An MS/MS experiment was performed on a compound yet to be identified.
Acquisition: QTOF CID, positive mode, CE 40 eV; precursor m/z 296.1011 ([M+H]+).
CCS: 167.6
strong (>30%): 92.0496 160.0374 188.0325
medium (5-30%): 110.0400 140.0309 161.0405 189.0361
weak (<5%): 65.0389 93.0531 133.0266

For [M+H]+ the neutral molecule weighs 296.1011 - 1.0073 = 295.0938.
10 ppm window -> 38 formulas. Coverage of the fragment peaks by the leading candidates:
C9H18FN5OS2 +0.5 ppm, 97%
C9H10FN9O2 -1.1 ppm, 97%
C11H13F4N3O2 -1.9 ppm, 97%
C14H12F3N3O +2.0 ppm, 96%
C12H17F3NO2P -3.6 ppm, 96%
Coverage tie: C14H12F3N3O and C9H10FN9O2. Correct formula C14H12F3N3O, mass error +2.0 ppm, RDBE 9.
Key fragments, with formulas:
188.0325 C8H5F3NO+, loss of C6H8N2
160.0374 C7H5F3N+, loss of C7H8N2O
140.0309 C7H4F2N+, loss of C7H9FN2O
92.0496 C6H6N+, loss of C8H7F3N2O
Structural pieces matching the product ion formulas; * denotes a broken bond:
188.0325 *C(=O)c1ccc(C(F)(F)F)nc1C
160.0374 *c1ccc(C(F)(F)F)nc1C
92.0496 *Cc1ccccn1
Formula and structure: C14H12F3N3O; c1(CNC(=O)c2ccc(C(F)(F)F)nc2C)ccccn1
